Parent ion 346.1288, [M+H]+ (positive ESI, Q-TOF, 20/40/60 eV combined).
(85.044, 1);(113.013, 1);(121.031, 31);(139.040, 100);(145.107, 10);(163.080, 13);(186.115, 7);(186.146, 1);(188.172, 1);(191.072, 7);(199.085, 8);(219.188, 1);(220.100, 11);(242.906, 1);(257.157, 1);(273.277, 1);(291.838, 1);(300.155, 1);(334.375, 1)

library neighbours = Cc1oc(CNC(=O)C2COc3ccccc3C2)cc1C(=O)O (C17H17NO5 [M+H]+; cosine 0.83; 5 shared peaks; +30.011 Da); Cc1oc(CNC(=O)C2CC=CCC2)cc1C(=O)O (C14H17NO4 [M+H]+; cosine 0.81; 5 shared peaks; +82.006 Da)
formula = C18H19NO6
smiles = COc1ccc2c(c1)OCC(C(=O)NCc1cc(C(=O)O)c(C)o1)C2
name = 5-{[(7-methoxy-3,4-dihydro-2H-1-benzopyran-3-yl)formamido]methyl}-2-methylfuran-3-carboxylic acid
